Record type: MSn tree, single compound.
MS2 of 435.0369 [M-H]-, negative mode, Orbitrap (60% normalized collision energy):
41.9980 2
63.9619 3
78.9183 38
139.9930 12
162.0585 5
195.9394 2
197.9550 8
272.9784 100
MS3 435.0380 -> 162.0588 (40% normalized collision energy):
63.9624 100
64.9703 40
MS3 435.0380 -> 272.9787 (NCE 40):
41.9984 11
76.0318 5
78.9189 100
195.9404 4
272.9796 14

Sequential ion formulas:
C19H20BrN2O3S- -(C13H8BrNO)-> C6H12NO2S-
C19H20BrN2O3S- -(C6H12NO2S)-> C13H8BrNO-
Q: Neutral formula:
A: C19H21BrN2O3S
Q: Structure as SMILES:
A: CN(C1CCCC1)S(=O)(=O)c1ccc(C(=O)Nc2cccc(Br)c2)cc1
